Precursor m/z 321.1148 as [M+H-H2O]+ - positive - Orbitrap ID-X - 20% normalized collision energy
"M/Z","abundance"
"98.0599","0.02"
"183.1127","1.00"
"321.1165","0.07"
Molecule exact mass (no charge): 338.1179. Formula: C18H15FN4O2.
